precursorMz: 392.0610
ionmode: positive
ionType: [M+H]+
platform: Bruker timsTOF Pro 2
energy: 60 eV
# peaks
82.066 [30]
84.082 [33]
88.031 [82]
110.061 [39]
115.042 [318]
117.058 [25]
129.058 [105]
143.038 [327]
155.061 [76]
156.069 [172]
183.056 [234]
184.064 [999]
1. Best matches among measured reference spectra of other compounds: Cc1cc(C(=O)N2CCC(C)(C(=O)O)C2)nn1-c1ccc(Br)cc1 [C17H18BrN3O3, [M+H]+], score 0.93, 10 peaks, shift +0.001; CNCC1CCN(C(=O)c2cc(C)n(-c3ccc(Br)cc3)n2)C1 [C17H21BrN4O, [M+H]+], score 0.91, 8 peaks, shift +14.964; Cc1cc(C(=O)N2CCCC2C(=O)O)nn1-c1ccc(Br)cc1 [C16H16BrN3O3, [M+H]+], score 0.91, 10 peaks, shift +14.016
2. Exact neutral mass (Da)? 391.0532
3. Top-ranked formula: C17H18BrN3O3
4. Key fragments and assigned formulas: 184.064 C11H8N2O+; 183.056 C11H7N2O+; 156.069 C10H8N2+; 155.061 C10H7N2+; 110.061 C6H8NO+; 84.082 C5H10N+
5. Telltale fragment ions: 84.082 = tetrahydropyridinium (piperidine type)
6. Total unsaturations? 10
7. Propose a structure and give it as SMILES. Cc1cc(C(=O)N2CCC(C(=O)O)CC2)nn1-c1ccc(Br)cc1
